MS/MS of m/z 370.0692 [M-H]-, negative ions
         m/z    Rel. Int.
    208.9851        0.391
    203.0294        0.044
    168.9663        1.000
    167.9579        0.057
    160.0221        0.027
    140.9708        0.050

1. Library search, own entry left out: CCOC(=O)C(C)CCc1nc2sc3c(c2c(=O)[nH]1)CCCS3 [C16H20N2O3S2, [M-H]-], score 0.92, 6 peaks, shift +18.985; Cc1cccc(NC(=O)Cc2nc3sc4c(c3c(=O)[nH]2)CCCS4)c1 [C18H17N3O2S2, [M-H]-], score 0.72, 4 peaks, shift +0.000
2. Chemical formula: C18H17N3O2S2
3. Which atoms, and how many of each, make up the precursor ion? C18H16N3O2S2-
4. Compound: N-(4-methylphenyl)-2-{3-oxo-8,10-dithia-4,6-diazatricyclo[7.4.0.0,2,7]trideca-1(9),2(7),5-trien-5-yl}acetamide
5. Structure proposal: Cc1ccc(NC(=O)Cc2nc3sc4c(c3c(=O)[nH]2)CCCS4)cc1
6. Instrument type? Bruker timsTOF Pro 2
7. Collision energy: 60 eV
8. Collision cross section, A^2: 191.8
